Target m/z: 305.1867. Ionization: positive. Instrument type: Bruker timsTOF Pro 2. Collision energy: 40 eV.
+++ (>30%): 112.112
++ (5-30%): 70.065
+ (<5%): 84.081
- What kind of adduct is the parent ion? [M+H]+
- Determine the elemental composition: C17H24N2O3
- Peak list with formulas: 112.112 C7H14N+; 70.065 C4H8N+
- Class-specific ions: 70.065 = pyrrolinium (proline/pyrrolidine immonium)
- Annotated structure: C(CC)N1CCCC1C(=O)NCCc1ccc(C(=O)O)cc1
